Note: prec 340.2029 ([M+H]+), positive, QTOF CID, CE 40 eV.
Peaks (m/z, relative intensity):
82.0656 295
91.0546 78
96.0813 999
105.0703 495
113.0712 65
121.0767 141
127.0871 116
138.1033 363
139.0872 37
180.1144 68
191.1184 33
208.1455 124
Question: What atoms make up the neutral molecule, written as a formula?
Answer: C20H25N3O2
Question: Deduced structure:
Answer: CC(C)c1nnc(C23CCC2CCN3C(=O)CCc2ccccc2)o1
